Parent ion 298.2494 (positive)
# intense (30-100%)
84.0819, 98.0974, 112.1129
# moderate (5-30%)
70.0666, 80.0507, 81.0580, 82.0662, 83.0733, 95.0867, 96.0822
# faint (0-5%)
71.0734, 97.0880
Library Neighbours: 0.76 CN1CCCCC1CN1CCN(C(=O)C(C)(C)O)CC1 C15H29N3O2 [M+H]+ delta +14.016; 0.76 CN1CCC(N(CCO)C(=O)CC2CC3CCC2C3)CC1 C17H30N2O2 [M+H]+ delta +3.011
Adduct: [M+H]+
Candidate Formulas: C16H31N3O2 (+1.7 ppm), C9H28FN9O (+6.9 ppm), C14H30F3N3 (+9.9 ppm)
Formula: C16H31N3O2
Fragments: 112.1129 C7H14N+, 98.0974 C6H12N+, 96.0822 C6H10N+, 95.0867 C7H11+, 84.0819 C5H10N+
Smiles: CN(CC1(N(C)C)CCC1)C(=O)NC1CCCC1CCO
Instrument: Bruker timsTOF Pro 2
Collision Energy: 60 eV
Ccs: 174.8
